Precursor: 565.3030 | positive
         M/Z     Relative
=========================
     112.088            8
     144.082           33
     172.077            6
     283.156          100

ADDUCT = [2M+H]+
FORMULA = C16H18N4O
PRECURSOR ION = C32H37N8O2+
GROUPS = amide, benzene ring, indole, pyrazole
SMILES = CCc1cc(NC(=O)Cc2cn(C)c3ccccc23)[nH]n1
INSTRUMENT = Bruker timsTOF Pro 2
COLLISION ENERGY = 20/40/60 eV combined
CCS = 251.1
